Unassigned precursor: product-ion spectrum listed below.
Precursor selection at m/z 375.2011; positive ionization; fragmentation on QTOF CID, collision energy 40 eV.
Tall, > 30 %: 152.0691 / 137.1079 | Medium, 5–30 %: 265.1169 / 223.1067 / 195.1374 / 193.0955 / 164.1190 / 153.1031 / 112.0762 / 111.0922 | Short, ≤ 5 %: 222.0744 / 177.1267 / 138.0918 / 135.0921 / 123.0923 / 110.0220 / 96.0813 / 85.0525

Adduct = [M+H]+
Formula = C17H25F3N4O2
Smiles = Cc1nn(C)c(C)c1C1COCCN1C1CCCN(CC(F)(F)F)C1=O
